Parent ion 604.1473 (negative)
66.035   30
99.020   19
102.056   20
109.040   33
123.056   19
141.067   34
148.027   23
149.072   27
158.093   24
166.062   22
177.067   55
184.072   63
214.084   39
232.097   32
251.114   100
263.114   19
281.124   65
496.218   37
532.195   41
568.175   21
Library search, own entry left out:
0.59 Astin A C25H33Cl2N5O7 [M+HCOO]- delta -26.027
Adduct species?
[M+Cl]-
Predicted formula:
C25H33Cl2N5O6
Annotate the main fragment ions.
532.195 C25H31ClN5O6-; 496.218 C25H30N5O6-
Compound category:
Hybrid peptides
Predicted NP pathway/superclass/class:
Amino acids and Peptides > Oligopeptides > Cyclic peptides
Name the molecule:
actinc
Inferred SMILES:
CCC1NC(=O)C2C(Cl)C(Cl)CN2C(=O)C(CC)NC(=O)CC(c2ccccc2)NC(=O)C(CO)NC1=O
Identify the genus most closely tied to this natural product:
Aster
Instrument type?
Orbitrap ID-X
Collision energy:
merged NCE 20/30/60
